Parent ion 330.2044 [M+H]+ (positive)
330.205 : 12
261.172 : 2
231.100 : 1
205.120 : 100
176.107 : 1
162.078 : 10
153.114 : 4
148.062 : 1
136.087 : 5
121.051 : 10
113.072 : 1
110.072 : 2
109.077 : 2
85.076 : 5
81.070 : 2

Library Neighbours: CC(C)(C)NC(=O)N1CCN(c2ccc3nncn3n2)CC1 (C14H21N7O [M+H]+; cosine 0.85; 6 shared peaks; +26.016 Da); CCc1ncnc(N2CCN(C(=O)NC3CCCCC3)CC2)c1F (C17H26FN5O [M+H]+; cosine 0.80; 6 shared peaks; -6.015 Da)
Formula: C16H23N7O
Smiles: O=C(NC1CCCCC1)N1CCN(c2ccc3nncn3n2)CC1
Instrument: Bruker timsTOF Pro 2
Collision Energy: 40 eV
Ccs: 180.6
